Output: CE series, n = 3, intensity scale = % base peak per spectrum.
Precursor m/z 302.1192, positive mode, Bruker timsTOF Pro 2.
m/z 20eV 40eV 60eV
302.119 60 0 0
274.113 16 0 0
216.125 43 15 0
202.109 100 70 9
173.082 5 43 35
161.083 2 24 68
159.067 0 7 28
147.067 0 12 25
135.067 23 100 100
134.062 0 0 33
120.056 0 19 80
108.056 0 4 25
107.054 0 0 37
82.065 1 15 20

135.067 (C6H7N4+) becomes the base peak at high energy, while 202.109 (C10H12N5+) holds that role at low energy.
How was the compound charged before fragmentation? [M+H]+
Key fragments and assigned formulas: 216.125 C11H14N5+, 202.109 C10H12N5+, 173.082 C9H9N4+, 161.083 C8H9N4+, 159.067 C8H7N4+, 147.067 C7H7N4+, 135.067 C6H7N4+, 120.056 C6H6N3+
Which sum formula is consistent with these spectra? C13H15N7S
Report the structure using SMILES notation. c1cn2nc(NC3CCN(Cc4csnn4)C3)ccc2n1
State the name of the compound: N-{imidazo[1,2-b]pyridazin-6-yl}-1-[(1,2,3-thiadiazol-4-yl)methyl]pyrrolidin-3-amine
